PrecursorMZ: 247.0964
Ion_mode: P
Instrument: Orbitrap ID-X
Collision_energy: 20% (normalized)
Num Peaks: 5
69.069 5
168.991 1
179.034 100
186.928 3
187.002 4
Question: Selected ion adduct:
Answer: [M+H]+
Question: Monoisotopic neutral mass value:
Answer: 246.0892
Question: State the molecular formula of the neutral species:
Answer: C14H14O4
Question: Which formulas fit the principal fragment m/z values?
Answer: 179.034 C9H7O4+; 69.069 C5H9+
Question: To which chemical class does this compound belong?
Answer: Phenylpropanoids and polyketides / Coumarins and derivatives
Question: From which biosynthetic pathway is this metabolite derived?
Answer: Shikimates and Phenylpropanoids; Coumarins; Simple coumarins
Question: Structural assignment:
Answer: CC(C)=CCOc1cc2oc(=O)ccc2cc1O
Question: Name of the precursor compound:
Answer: Prenyletin
Question: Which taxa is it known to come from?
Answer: Pterocaulon polystachyum, Haplopappus multifolius, Bupleurum fruticosum, among others
